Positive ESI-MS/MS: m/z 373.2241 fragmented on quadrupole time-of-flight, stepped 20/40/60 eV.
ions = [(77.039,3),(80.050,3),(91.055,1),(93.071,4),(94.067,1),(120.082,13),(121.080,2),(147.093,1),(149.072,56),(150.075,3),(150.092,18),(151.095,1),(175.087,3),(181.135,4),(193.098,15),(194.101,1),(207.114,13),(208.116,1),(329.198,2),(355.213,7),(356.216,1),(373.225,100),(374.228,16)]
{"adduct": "[M+H]+", "neutral_mass": "372.2161", "precursor_ion": "C20H29N4O3+", "fragments": "355.213 C20H27N4O2+; 207.114 C11H15N2O2+; 193.098 C10H13N2O2+; 181.135 C10H17N2O+; 150.092 C9H12NO+; 149.072 C8H9N2O+; 120.082 C8H10N+", "neutral_losses": "H2O (water) to 355.213", "formula": "C20H28N4O3", "rdbe": "9", "groups": "amide; methoxy; pyridine; pyrazole", "smiles": "COc1c(C)cnc(CN(C)C(=O)c2c3c(nn2C)C(C)OC(C)C3)c1C"}
